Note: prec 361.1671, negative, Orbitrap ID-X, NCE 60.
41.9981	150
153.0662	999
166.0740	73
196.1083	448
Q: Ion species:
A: [M-H]-
Q: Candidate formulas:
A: C13H23F5N4O2 (+0.7 ppm), C18H26ClF3N2 (+2.0 ppm), C18H23FN4O3 (-2.9 ppm), C12H28ClFN4O5 (+3.2 ppm); 33 CHNOPSFCl formulas within 5 ppm
Q: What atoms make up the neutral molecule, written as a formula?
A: C18H23FN4O3
Q: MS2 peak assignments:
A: 196.1083 C9H14N3O2-; 166.0740 C8H10N2O2-; 153.0662 C7H9N2O2-; 41.9981 CNO-
Q: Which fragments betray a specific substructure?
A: 41.9981 = cyanate
Q: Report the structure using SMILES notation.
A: c1c(NC(=O)N2CCC3(C2)NC(=O)N(C(C)C)C3=O)ccc(CC)c1F
